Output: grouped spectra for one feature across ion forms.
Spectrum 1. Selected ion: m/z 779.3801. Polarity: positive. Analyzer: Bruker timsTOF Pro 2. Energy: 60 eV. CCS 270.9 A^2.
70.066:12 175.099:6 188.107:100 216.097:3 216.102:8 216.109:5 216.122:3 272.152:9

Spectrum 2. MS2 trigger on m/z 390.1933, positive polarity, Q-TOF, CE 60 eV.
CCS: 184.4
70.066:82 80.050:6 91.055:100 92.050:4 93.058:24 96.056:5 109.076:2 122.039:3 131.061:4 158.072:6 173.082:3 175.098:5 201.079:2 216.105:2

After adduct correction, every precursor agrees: 389.1864 from 779.3801 as [2M+H]+, 389.1860 from 390.1933 as [M+H]+.
{"formula": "C22H23N5O2", "fragments": "from the [M+H]+ precursor, 158.072 C9H8N3+, 93.058 C6H7N+, 91.055 C7H7+, 80.050 C5H6N+, 70.066 C4H8N+", "smiles": "O=C(Nc1cnn(Cc2ccncc2)c1)C1CCCN1C(=O)Cc1ccccc1"}
